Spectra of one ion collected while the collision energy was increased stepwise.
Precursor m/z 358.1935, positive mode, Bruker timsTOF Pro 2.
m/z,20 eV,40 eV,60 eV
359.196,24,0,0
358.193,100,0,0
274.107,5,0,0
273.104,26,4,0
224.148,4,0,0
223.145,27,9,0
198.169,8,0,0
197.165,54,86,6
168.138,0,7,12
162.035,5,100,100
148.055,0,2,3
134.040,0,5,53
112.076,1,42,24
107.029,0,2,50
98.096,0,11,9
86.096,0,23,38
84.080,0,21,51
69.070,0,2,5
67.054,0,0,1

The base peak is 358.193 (C20H25FN3O2+) when the collision energy is low and 162.035 (C9H5FNO+) when it is high.
Ionized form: [M+H]+
Fragmentation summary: 273.104 C15H14FN2O2+, 223.145 C12H19N2O2+, 197.165 C11H21N2O+, 168.138 C10H18NO+, 162.035 C9H5FNO+, 134.040 C8H5FN+, 112.076 C6H10NO+, 98.096 C6H12N+
Deduce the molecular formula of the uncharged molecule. C20H24FN3O2
Report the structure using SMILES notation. O=C(c1cc2cc(F)ccc2[nH]1)N1CCC(C(=O)N2CCCCC2)CC1
